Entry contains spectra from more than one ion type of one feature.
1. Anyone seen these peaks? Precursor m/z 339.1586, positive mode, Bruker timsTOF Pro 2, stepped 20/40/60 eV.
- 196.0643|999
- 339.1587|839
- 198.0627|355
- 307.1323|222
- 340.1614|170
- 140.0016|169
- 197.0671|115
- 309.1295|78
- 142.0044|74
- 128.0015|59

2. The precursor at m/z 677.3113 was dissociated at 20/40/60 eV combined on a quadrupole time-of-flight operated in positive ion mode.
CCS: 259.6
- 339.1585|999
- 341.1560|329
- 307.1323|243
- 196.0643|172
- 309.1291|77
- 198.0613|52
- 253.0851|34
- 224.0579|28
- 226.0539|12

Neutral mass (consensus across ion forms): 338.1513 from 339.1586 as [M+H]+, 338.1520 from 677.3113 as [2M+H]+
- Which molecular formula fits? C16H23ClN4O2
- Identify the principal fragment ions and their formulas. from the [M+H]+ precursor, 307.1323 C15H20ClN4O+; 196.0643 C9H11ClN3+; 140.0016 C5H3ClN3+; 128.0015 C4H3ClN3+
- SMILES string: COC1CCN(C(=O)c2nc(N3CCCCC3)ncc2Cl)CC1
